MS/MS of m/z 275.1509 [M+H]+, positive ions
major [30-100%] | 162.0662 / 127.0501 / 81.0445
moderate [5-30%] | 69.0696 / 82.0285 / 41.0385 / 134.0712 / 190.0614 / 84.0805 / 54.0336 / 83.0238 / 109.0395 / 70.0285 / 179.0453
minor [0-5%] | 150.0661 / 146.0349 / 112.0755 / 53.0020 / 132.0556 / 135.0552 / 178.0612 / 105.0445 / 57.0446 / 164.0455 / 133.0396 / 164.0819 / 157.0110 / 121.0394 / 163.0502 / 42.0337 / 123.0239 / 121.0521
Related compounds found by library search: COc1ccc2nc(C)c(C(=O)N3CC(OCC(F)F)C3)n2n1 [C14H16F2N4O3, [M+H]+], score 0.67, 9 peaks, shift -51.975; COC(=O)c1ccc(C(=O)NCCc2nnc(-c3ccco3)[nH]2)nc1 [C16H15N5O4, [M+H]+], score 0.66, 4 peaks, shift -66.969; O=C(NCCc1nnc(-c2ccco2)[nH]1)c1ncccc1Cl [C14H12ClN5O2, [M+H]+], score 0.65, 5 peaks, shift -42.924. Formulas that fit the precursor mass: C9H21F3N4S (-1.0 ppm), C6H20ClFN8O (+1.3 ppm), C14H18N4O2 (+2.4 ppm); 8 CHNOPSFCl formulas within 5 ppm. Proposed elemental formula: C14H18N4O2. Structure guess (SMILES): COc1ccc2nc(C)c(C(=O)N3CCCCC3)n2n1. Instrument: Orbitrap ID-X. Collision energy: 60% (normalized).
